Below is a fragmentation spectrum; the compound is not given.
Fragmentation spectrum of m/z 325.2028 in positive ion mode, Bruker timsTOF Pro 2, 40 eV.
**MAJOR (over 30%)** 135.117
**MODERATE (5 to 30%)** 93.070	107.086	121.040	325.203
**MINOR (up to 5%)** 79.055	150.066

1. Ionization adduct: [M+H]+
2. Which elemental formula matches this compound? C19H24N4O
3. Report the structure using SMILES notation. Cc1ncncc1C(=O)N(CCC#N)C12CC3CC(CC(C3)C1)C2
